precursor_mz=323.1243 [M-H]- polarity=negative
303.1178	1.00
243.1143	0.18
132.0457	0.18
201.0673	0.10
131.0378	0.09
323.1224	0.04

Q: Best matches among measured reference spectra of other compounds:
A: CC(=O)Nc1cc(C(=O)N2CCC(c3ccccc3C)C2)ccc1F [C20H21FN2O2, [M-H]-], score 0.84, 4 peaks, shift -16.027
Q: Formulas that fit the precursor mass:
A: C17H25O2PS (+0.9 ppm), C16H21FN2O2S (+2.5 ppm), C13H19F3N2O4 (+5.8 ppm), C11H21F5N2OS (+6.5 ppm), C16H18F2N2O3 (+9.3 ppm); 50 CHNOPSFCl formulas within 10 ppm
Q: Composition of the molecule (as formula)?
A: C16H21FN2O2S
Q: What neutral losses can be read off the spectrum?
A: FH (hydrogen fluoride) to 303.1178
Q: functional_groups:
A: amide; thioether; benzene ring; aryl fluoride
Q: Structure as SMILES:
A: CC(=O)Nc1cc(C(=O)N2CCSC(C(C)C)C2)ccc1F
Q: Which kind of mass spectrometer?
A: Bruker timsTOF Pro 2
Q: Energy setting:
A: stepped 20/40/60 eV
Q: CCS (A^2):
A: 174.7
